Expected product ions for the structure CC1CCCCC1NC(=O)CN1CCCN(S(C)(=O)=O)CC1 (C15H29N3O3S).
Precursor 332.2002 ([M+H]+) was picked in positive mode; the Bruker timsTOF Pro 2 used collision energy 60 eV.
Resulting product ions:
{68.0493, 23} {70.0654, 55} {82.0651, 475} {83.0607, 44} {84.0802, 48} {85.0892, 32} {90.0379, 29} {97.0764, 183} {111.0921, 1000} {112.0994, 409} {136.0426, 41} {148.0433, 535} {191.0855, 335}
Ion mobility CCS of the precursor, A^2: 184.0
